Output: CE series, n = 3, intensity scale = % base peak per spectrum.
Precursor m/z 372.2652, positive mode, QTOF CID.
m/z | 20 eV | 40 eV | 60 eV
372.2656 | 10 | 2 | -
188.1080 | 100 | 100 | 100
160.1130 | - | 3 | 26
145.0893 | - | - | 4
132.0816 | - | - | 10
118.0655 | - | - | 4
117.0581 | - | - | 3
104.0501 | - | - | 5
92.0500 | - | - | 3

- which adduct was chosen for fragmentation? [M+H]+
- Key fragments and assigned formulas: 188.1080 C12H14NO+; 160.1130 C11H14N+; 132.0816 C9H10N+
- Write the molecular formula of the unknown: C22H33N3O2
- Structure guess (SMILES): O=C(c1ccc(N2CCCCC2)cc1)N1CCN(CC2CCOCC2)CC1
